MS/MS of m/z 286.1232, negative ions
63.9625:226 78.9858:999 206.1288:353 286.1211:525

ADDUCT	[M-H]-
CANDIDATE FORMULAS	C12H21N3O3S (+0.4 ppm), C15H17F4N (+2.7 ppm), C9H22FN3O4S (-3.6 ppm), C8H20F2N5O2P (-6.2 ppm), C13H22NO4P (+6.4 ppm); 30 CHNOPSFCl formulas within 10 ppm
FORMULA	C12H21N3O3S
PRECURSOR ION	C12H20N3O3S-
FRAGMENTS	206.1288 C11H16N3O-, 78.9858 CH3O2S-, 63.9625 O2S-
SMILES	CC(C)c1cc(C(=O)NCC(C)(C)S(C)(=O)=O)n[nH]1
INSTRUMENT	Bruker timsTOF Pro 2
COLLISION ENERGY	20/40/60 eV combined
CCS	180.7
